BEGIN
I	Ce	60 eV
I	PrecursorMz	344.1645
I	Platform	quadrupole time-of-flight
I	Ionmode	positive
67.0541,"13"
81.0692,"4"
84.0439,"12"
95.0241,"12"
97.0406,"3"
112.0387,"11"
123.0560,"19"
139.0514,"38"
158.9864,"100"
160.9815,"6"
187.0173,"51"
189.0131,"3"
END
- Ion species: [M+H]+
- Candidate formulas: C15H25N3O4S (+1.9 ppm), C14H30ClNO4S (-3.4 ppm), C16H26FN3S2 (+5.8 ppm), C17H26ClNO4 (+6.4 ppm), C10H23F2N7O2S (-8.7 ppm); 50 CHNOPSFCl formulas within 10 ppm
- Based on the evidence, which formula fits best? C15H25N3O4S
- Compound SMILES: n12ncc(S(=O)(=O)NCC3(C)CCC(OC)CC3)c1OCCC2
